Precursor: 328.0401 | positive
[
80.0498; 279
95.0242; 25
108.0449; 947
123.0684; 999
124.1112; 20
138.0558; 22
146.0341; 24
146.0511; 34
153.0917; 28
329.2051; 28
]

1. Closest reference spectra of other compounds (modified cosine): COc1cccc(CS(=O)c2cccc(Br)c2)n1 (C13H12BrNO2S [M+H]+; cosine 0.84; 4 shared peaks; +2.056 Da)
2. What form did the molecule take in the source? [M+H]+
3. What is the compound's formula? C14H14ClNO4S
4. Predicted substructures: methoxy, aniline nitrogen, sulfonamide, benzene ring, aryl chloride
5. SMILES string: COc1ccccc1NS(=O)(=O)c1cc(Cl)ccc1OC
6. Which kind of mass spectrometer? Bruker timsTOF Pro 2
7. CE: 20/40/60 eV combined
8. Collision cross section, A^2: 190.0
